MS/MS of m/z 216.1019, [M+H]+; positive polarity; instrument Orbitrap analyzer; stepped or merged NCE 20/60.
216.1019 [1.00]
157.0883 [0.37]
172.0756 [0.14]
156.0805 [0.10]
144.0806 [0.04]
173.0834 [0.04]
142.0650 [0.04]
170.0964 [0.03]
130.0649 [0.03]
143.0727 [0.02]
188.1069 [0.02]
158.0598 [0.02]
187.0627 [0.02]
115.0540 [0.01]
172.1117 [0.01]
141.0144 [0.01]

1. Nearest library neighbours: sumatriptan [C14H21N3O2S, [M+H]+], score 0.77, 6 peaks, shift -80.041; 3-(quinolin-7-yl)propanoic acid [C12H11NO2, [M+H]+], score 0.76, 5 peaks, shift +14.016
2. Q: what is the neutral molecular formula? C13H13NO2
3. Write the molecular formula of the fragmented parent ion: C13H14NO2+
4. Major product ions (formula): 173.0834 C11H11NO+, 172.0756 C11H10NO+, 170.0964 C12H12N+, 157.0883 C11H11N+, 156.0805 C11H10N+, 144.0806 C10H10N+, 142.0650 C10H8N+
5. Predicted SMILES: c1ccc2nc(C)c(CC)c(C(=O)O)c2c1
